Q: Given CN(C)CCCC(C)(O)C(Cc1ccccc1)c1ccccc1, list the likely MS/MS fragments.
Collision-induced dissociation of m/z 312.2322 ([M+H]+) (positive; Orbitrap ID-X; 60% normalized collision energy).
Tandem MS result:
ABUNDANT [>30%] | 91.054, 105.070, 131.086
LESS ABUNDANT [5-30%] | 58.065, 69.070, 84.081, 103.054, 117.070, 129.070, 166.078, 167.086, 181.102, 185.096
LOW ABUNDANCE [<5%] | 41.039, 115.054, 130.065, 143.086, 145.101, 165.070, 170.073
